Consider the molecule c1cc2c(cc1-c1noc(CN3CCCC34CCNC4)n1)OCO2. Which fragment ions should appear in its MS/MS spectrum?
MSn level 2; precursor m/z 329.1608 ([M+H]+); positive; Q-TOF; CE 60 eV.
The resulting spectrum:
{80.050[47%] 84.081[100%] 96.081[95%] 97.089[42%] 108.082[46%] 109.078[20%] 110.097[36%] 139.124[57%]}
